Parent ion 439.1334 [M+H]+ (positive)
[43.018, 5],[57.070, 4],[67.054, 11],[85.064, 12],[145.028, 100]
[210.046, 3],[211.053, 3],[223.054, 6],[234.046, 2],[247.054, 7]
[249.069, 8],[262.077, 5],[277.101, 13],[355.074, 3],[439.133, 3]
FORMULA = C23H22N2O5S
FRAGMENTS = 277.101 C14H17N2O2S+; 262.077 C13H14N2O2S+; 249.069 C12H13N2O2S+; 247.054 C12H11N2O2S+; 223.054 C10H11N2O2S+; 85.064 C5H9O+; 67.054 C5H7+; 43.018 C2H3O+
DIAGNOSTIC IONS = 57.070 = butyl cation
GROUPS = amide; methoxy; benzene ring; furan; thiazole
SMILES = COc1ccc(OC)c2sc(N(CC3CCCO3)C(=O)c3cc4ccccc4o3)nc12
INSTRUMENT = Orbitrap ID-X
COLLISION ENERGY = NCE 45%
